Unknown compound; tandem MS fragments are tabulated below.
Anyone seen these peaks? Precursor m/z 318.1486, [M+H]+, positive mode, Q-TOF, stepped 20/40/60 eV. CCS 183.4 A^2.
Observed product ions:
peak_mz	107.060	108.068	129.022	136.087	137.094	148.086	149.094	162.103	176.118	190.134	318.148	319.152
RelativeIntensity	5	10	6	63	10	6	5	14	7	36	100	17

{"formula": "C16H20ClN5", "rdbe": "9", "smiles": "CCc1cc(N2CCC(Nc3ccncc3Cl)CC2)ncn1", "name": "3-chloro-N-[1-(6-ethylpyrimidin-4-yl)piperidin-4-yl]pyridin-4-amine"}
